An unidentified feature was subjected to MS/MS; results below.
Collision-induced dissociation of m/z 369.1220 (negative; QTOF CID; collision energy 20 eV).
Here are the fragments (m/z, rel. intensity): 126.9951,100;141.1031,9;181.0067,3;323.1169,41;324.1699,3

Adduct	[M+HCOO]-
Neutral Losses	CH2O2 (formic acid from the adduct) to 323.1169
Formula	C16H21ClN2O3
Smiles	NC(=O)C1CC(C)CCN1C(=O)C(C)Oc1cccc(Cl)c1
Name	1-[2-(3-chlorophenoxy)propanoyl]-4-methylpiperidine-2-carboxamide
